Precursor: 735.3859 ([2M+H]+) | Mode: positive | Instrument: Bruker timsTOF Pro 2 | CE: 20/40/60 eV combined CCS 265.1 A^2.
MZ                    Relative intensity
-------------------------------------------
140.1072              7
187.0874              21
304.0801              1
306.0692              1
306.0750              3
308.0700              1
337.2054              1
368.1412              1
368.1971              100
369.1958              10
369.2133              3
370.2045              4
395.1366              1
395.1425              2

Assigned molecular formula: C21H25N3O3. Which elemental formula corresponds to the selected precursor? C42H51N6O6+. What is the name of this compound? 3-(1-acetylpiperidin-4-yl)-N-(4-phenoxypyridin-3-yl)propanamide. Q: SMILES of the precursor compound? CC(=O)N1CCC(CCC(=O)Nc2cnccc2Oc2ccccc2)CC1.
